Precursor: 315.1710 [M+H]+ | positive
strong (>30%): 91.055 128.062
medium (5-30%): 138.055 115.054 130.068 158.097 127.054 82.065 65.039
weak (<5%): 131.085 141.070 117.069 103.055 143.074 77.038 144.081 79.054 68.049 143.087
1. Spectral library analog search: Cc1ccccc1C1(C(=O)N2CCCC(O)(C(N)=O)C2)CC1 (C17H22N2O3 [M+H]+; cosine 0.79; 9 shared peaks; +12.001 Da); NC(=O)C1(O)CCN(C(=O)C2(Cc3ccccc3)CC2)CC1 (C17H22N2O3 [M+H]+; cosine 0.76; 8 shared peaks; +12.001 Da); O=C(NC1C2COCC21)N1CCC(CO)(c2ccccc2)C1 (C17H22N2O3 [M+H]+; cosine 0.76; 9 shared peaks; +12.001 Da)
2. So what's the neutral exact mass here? 314.1630
3. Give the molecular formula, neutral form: C18H22N2O3
4. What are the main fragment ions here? 158.097 C11H12N+, 138.055 C7H8NO2+, 128.062 C10H8+, 127.054 C10H7+, 115.054 C9H7+, 91.055 C7H7+, 82.065 C5H8N+, 65.039 C5H5+
5. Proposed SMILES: CC(C)c1cc(C(=O)N2CCC(CO)(c3ccccc3)C2)no1
6. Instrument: Bruker timsTOF Pro 2
7. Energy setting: 60 eV
8. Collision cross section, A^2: 177.2
